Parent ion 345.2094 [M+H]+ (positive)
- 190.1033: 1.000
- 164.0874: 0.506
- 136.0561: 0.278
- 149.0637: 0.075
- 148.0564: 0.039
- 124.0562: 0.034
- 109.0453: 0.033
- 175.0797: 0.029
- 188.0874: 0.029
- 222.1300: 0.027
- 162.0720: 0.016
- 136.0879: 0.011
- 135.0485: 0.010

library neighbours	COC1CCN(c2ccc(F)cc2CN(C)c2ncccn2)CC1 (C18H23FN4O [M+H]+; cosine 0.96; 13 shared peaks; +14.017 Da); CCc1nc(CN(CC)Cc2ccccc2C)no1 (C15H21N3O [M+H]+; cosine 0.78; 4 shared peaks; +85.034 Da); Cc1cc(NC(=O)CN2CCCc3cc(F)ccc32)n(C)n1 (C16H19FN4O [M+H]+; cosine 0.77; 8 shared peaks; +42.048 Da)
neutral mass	344.2012
formula	C19H25FN4O
fragments	190.1033 C12H13FN+; 164.0874 C10H11FN+; 149.0637 C9H8FN+; 148.0564 C9H7FN+; 136.0561 C8H7FN+; 124.0562 C7H7FN+; 109.0453 C7H6F+
groups	methoxy, aniline nitrogen, benzene ring, piperidine, pyrimidine, aryl fluoride
smiles	c1c(F)ccc(N2CCC(OC)CC2)c1CN(C)c1nccc(C)n1
instrument	Bruker timsTOF Pro 2
collision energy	40 eV
ccs	179.0
